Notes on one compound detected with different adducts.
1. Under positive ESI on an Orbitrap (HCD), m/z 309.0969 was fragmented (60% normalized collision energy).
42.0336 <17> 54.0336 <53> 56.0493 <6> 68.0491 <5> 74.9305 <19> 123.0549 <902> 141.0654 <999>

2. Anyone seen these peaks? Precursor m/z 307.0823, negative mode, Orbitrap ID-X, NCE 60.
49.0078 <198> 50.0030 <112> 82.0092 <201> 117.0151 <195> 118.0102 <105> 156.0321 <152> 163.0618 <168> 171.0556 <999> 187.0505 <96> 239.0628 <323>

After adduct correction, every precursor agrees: 308.0896 from 309.0969 as [M+H]+, 308.0896 from 307.0823 as [M-H]-.
Question: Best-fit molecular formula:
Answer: C11H12F4N4O2
Question: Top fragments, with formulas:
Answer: from the [M-H]- precursor, 187.0505 C5H7F4N2O-, 171.0556 C5H7F4N2-, 156.0321 C4H4F4N2-, 50.0030 C3N-
Question: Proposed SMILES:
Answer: N1(C(=O)c2cc(C)n(C)n2)N=C(C(F)F)CC1(O)C(F)F
